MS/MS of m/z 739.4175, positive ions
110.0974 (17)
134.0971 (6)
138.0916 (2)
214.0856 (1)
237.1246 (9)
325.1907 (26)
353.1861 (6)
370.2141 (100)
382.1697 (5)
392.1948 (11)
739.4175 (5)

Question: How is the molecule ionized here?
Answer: [2M+H]+
Question: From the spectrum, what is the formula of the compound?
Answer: C21H27N3O3
Question: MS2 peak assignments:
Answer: 370.2141 C21H28N3O3+; 325.1907 C20H25N2O2+; 110.0974 C7H12N+
Question: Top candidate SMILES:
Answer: C(N)(=O)C1C2CCCC2CN1C(=O)C1CC(=O)N(c2cccc(C)c2C)C1
Question: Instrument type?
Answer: Bruker timsTOF Pro 2
Question: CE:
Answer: 20/40/60 eV combined
Question: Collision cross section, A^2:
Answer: 265.9
